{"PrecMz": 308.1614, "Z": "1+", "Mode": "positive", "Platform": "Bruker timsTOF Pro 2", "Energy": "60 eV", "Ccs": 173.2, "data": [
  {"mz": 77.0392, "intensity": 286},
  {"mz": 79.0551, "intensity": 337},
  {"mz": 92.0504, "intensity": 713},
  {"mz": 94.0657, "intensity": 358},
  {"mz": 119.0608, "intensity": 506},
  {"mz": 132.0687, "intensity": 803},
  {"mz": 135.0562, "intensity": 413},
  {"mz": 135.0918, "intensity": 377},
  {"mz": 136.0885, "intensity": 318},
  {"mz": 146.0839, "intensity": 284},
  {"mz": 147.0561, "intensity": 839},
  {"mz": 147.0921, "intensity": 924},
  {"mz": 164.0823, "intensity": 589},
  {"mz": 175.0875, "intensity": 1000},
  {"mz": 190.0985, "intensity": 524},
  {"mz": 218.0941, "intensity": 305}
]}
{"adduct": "[M+H]+", "formula": "C15H21N3O4", "smiles": "Cc1nc(C2CCN(C(=O)OCC3CC3)CC2)[nH]c1C(=O)O"}
